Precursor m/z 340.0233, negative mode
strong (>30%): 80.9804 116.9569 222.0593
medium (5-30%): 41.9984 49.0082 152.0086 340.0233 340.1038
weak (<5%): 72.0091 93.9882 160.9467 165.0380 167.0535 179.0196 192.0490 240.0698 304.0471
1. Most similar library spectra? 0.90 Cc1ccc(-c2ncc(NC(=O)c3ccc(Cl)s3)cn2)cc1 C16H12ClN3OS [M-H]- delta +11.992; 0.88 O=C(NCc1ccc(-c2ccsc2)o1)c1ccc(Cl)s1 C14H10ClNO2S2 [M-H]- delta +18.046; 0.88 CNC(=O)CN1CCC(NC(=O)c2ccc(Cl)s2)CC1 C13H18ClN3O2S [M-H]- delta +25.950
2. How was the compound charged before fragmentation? [M-H]-
3. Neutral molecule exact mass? 341.0311
4. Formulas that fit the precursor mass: C10H9Cl2N9O (-0.4 ppm), C15H16ClNO2S2 (-1.5 ppm), C13H12NO8P (+1.5 ppm), C11H14F2NO5PS (+2.2 ppm); 58 CHNOPSFCl formulas within 5 ppm
5. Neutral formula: C15H16ClNO2S2
6. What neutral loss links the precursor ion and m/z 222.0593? C4H3ClS
7. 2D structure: C(=O)(NCC1(c2ccsc2)CCOCC1)c1ccc(Cl)s1
8. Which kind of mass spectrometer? Orbitrap ID-X, MSn scans merged into one pseudo-MS2
9. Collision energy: merged NCE 20/30/40/60
